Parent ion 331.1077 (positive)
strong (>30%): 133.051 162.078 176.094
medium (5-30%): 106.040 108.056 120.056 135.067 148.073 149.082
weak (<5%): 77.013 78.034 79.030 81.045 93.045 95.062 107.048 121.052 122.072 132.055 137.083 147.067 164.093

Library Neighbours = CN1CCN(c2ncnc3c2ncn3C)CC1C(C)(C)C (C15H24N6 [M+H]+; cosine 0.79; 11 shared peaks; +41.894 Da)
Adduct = [M+H]+
Formula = C15H15ClN6O
Fragments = 176.094 C8H10N5+, 162.078 C7H8N5+, 147.067 C7H7N4+, 135.067 C6H7N4+, 133.051 C6H5N4+
Groups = amide, benzene ring, pyrazole, pyrimidine, aryl chloride
Name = N-(4-chlorophenyl)-2-[methyl({1-methyl-1H-pyrazolo[3,4-d]pyrimidin-4-yl})amino]acetamide
Smiles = CN(CC(=O)Nc1ccc(Cl)cc1)c1ncnc2c1cnn2C
Instrument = Bruker timsTOF Pro 2
Collision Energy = 60 eV
Ccs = 181.5
